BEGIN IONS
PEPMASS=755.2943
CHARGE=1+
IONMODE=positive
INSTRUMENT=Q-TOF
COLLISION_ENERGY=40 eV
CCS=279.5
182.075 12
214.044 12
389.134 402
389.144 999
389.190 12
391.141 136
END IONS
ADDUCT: [2M+Na]+
FORMULA: C20H22N4OS
SMILES: c1ccccc1-n1c(C)nnc1SC(C(=O)Nc1ccccc1)C(C)C
